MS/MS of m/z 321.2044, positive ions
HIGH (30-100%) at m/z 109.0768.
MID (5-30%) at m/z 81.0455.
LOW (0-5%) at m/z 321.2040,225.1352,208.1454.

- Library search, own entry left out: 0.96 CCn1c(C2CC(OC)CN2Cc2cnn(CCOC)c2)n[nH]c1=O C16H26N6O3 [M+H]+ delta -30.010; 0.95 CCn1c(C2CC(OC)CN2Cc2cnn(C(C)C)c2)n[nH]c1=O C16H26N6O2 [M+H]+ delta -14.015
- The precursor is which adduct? [M+H]+
- Molecular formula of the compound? C15H24N6O2
- Which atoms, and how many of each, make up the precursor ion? C15H25N6O2+
- rdbe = 7
- Suggested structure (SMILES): CCn1cc(CN2CC(OC)CC2c2n[nH]c(=O)n2CC)cn1
- MS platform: Bruker timsTOF Pro 2
- Which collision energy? 20 eV
